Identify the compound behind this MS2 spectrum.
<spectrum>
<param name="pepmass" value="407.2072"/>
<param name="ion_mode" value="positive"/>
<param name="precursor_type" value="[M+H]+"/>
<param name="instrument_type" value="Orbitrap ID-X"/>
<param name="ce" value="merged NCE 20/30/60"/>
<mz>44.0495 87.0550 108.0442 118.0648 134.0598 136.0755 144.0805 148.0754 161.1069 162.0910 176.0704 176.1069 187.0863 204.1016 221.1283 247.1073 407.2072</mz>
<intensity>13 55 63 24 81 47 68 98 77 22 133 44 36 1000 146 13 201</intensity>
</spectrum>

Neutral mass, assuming [M+H]+: 407.2072 - 1.0073 = 406.1999 Da.
Within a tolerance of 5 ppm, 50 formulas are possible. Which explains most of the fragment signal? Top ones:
C18H27ClN8O +0.7 ppm, 100%
C17H27N8O2P +1.1 ppm, 99%
C23H26N4O3 -1.4 ppm, 100%
C16H23FN10O2 +2.4 ppm, 99%
Parsimony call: C23H26N4O3 (-1.4 ppm, RDBE 13) beats C18H27ClN8O, which covers the fragments equally but needs more heteroatom kinds.
Peak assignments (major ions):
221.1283 C12H17N2O2+, loss of C11H10N2O
204.1016 C12H14NO2+, loss of C11H13N3O
176.0704 C10H10NO2+, loss of C13H17N3O
161.1069 C10H13N2+, loss of C13H14N2O3
148.0754 C9H10NO+, loss of C14H17N3O2
144.0805 C10H10N+, loss of C13H17N3O3
134.0598 C8H8NO+, loss of C15H19N3O2
Structural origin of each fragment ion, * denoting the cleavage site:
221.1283 *NC1CC(=O)N(c2ccc(OCC)cc2)C1
204.1016 *C1CC(=O)N(c2ccc(OCC)cc2)C1
161.1069 *NCCn1ccc2ccccc21
148.0754 *CN(*)c1ccc(OCC)cc1
This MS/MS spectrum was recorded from CCOc1ccc(N2CC(NC(=O)NCCn3ccc4ccccc43)CC2=O)cc1, which has the formula C23H26N4O3.
